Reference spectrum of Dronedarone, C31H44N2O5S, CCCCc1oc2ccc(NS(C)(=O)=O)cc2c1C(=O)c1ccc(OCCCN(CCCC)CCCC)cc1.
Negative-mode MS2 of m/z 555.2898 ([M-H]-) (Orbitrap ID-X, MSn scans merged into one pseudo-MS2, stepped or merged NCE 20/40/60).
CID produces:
30-100%:
93.034 [C6H5O-],306.112 [C19H16NO3-],307.120 [C19H17NO3-],308.128 [C19H18NO3-],555.288 [C31H43N2O5S-]
5-30%:
76.970 [CHO2S-],262.050,263.058,264.066,278.081,305.104 [C19H15NO3-],320.128 [C20H18NO3-]
0-5%:
63.962 [O2S-],65.039 [C5H5-],92.027 [C6H4O-],213.079,234.055,276.065,277.073,356.058
